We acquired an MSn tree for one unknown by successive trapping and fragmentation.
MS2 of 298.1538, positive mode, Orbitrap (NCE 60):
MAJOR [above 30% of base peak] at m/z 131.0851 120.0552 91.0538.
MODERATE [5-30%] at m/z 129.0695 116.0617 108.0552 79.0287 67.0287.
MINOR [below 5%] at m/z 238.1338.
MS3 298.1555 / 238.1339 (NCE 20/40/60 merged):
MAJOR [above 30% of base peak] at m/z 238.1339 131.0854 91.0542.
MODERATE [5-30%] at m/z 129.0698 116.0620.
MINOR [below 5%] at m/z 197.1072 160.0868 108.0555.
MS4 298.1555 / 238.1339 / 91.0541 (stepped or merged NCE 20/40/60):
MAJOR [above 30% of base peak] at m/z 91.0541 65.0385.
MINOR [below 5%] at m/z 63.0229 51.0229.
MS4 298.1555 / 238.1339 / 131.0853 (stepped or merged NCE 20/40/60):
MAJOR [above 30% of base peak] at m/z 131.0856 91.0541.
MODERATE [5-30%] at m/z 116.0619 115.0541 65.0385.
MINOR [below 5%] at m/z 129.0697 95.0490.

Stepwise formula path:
C17H20N3O2+, minus C2H4O2 gives C15H16N3+, minus C8H9N3 gives C7H7+
C17H20N3O2+, minus C2H4O2 gives C15H16N3+, minus C5H5N3 gives C10H11+
ADDUCT: [M+H]+
FORMULA: C17H19N3O2
SMILES: COC(=O)c1cc(C)nc(N2CCC(c3ccccc3)C2)n1
